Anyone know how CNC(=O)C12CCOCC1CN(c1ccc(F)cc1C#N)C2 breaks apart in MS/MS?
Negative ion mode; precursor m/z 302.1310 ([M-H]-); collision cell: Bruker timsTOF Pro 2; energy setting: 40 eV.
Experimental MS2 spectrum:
major, > 30 %: 135.0369 [C7H4FN2-]
moderate, 5–30 %: 120.0240 [C7H3FN-] 126.0935 [C7H12NO-] 213.0811 215.0976 [C13H12FN2-] 215.1047
minor, ≤ 5 %: 92.0509 [C6H6N-] 95.0499 [C6H7O-] 97.0662 [C6H9O-] 161.0498 200.0740 227.0995 [C14H12FN2-]
